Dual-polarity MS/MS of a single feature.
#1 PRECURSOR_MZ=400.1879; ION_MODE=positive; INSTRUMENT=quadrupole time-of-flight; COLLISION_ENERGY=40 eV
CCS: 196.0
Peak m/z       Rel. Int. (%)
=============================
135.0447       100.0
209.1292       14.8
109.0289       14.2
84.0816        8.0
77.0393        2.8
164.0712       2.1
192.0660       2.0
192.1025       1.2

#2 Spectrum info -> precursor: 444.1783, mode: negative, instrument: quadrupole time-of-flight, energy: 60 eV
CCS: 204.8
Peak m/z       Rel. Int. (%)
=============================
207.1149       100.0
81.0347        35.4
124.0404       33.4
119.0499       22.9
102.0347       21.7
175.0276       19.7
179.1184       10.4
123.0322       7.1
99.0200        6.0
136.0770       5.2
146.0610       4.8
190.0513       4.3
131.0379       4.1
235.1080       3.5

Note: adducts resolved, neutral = 399.1806 from 400.1879 as [M+H]+, 399.1801 from 444.1783 as [M+HCOO]-.
{"formula": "C21H25N3O5", "fragments": "from the [M+HCOO]- precursor, 207.1149 C11H15N2O2-; 124.0404 C6H6NO2-; 119.0499 C8H7O-; 102.0347 C7H4N-; 81.0347 C5H5O-", "smiles": "COc1ccccc1C(=O)NCC(=O)N1CCC(NC(=O)c2ccoc2C)CC1"}
